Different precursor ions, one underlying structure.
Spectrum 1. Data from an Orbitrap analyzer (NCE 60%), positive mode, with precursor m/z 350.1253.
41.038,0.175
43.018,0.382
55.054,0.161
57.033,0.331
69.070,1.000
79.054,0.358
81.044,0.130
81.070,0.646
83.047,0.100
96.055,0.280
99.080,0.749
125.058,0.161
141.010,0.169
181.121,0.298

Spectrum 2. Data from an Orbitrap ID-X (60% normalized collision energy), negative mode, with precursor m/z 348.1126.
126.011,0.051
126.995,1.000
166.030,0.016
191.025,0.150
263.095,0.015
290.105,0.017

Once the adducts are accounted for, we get 349.1180 from 350.1253 as [M+H]+; 349.1199 from 348.1126 as [M-H]-.
Question: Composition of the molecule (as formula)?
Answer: C17H20ClN3O3
Question: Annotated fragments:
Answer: from the [M+H]+ precursor, 99.080 C6H11O+; 81.070 C6H9+; 79.054 C6H7+; 69.070 C5H9+; 43.018 C2H3O+
Question: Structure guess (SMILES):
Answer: O=C(COc1ccc(Cl)cc1)Nc1cnn(CC2CCOCC2)c1
